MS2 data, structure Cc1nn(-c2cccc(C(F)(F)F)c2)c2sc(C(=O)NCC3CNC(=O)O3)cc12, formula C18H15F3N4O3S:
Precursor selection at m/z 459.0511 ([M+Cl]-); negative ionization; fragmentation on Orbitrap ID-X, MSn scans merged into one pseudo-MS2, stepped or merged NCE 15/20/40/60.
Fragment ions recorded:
41.9982 33 CNO-
84.0088 26 C3H2NO2-
94.9836 18
98.0247 10 C4H4NO2-
141.0311 36 C5H5N2O3-
281.0363 41 C13H8F3N2S-
423.0752 100 C18H14F3N4O3S-
459.0509 15
